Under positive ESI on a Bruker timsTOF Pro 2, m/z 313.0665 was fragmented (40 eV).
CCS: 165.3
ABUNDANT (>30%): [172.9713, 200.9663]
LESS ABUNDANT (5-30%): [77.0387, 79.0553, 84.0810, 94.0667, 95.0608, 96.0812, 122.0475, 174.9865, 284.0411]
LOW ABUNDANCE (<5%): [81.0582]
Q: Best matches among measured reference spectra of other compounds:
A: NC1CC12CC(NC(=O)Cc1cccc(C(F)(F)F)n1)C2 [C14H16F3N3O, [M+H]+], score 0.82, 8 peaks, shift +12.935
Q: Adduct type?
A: [M+H]+
Q: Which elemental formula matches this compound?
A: C12H17BrN4O
Q: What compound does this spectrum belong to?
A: N-{1-aminospiro[2.3]hexan-5-yl}-2-(4-bromo-1-methyl-1H-pyrazol-5-yl)acetamide
Q: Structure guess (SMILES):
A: C(C(=O)NC1CC2(C1)CC2N)c1c(Br)cnn1C
